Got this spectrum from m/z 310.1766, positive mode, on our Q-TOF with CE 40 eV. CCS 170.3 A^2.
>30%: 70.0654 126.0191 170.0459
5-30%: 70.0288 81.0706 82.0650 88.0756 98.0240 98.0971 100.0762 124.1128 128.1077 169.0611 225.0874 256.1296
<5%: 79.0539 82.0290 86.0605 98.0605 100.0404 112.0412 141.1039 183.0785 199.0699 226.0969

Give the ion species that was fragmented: [M+H]+. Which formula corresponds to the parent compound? C15H23N3O4. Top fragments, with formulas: 256.1296 C11H18N3O4+; 170.0459 C7H8NO4+; 169.0611 C7H9N2O3+; 126.0191 C5H4NO3+; 70.0654 C4H8N+. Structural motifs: amide, methoxy, tertiary amine, morpholine. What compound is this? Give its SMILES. COc1cc(C(=O)N2CCOC(CN(C)CC3CC3)C2)on1.
